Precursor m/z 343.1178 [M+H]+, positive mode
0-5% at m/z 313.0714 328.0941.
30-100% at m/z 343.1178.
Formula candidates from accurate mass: C11H20ClFN4O5 (-0.3 ppm), C19H18O6 (+0.5 ppm), C9H16F2N6O6 (+1.7 ppm), C16H19FO7 (-2.8 ppm), C16H10N10 (+4.5 ppm); 43 CHNOPSFCl formulas within 5 ppm
Neutral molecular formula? C19H18O6
Fragmentation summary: 328.0941 C18H16O6+, 313.0714 C17H13O6+
Characteristic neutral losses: CH3 (a methyl radical) to 328.0941
Which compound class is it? Phenylpropanoids and polyketides > Flavonoids > O-methylated flavonoids
Biosynthetic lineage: Shikimates and Phenylpropanoids / Flavonoids / Flavones
What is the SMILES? COc1ccc(-c2cc(=O)c3c(OC)cc(OC)c(OC)c3o2)cc1
Assigned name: 6-Demethoxytangeretin
Natural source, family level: Rutaceae
Instrument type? Orbitrap ID-X
Collision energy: NCE 20
